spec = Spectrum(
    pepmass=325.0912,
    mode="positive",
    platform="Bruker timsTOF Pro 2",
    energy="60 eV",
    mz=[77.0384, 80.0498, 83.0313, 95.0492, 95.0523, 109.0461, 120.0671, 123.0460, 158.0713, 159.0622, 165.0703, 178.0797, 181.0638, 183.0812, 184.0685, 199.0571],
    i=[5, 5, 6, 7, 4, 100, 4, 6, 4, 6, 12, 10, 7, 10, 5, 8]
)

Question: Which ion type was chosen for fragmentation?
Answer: [M+H]+
Question: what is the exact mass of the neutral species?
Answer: 324.0832
Question: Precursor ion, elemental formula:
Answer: C16H18FO4S+
Question: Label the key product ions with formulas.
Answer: 109.0461 C7H6F+, 77.0384 C6H5+
Question: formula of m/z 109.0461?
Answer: C7H6F+
Question: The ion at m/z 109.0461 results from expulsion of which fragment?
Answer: C9H12O4S
Question: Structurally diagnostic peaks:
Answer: 109.0461 = fluorobenzyl; 77.0384 = phenyl
Question: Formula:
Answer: C16H17FO4S
Question: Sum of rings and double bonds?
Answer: 8
Question: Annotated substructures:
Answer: methoxy, benzene ring, aryl fluoride
Question: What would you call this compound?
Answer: 1-[(2-fluorophenyl)methanesulfonyl]-4,5-dimethoxy-2-methylbenzene
Question: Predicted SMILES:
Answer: COc1cc(C)c(S(=O)(=O)Cc2ccccc2F)cc1OC
